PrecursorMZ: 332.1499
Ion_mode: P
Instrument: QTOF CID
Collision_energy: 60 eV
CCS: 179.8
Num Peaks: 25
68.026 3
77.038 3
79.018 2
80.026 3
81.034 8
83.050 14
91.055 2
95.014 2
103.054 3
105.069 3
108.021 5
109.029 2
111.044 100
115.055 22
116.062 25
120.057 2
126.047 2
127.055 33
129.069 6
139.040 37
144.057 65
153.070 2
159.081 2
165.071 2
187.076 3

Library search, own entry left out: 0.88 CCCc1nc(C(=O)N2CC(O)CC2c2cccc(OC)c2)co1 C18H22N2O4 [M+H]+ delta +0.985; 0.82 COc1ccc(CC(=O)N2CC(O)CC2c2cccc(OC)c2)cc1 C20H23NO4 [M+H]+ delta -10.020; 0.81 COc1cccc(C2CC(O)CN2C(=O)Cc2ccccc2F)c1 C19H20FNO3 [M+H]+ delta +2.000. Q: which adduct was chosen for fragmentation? [M+H]+. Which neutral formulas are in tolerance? C18H21NO5 (+2.0 ppm), C11H19ClFN9 (-2.9 ppm), C10H26ClN5O3S (-5.6 ppm), C8H23Cl2N9O (+7.1 ppm); 44 CHNOPSFCl formulas within 10 ppm. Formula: C18H21NO5. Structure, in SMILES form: c1(OC)cccc(C2CC(O)CN2C(=O)c2ccc(COC)o2)c1.
